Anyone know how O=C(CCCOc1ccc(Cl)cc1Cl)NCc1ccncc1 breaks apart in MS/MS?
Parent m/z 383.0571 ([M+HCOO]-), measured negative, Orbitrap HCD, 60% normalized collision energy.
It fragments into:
44.998	96
124.979	10
160.956	100
